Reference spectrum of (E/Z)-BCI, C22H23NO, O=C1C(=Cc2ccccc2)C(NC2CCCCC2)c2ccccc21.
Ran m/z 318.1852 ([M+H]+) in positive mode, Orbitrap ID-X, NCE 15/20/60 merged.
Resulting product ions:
165.0701  6 <C13H9+>
189.0703  5 <C15H9+>
190.0780  10 <C15H10+>
191.0857  44 <C15H11+>
201.0702  6 <C16H9+>
202.0780  3 <C16H10+>
218.0731  9 <C16H10O+>
219.0807  100 <C16H11O+>
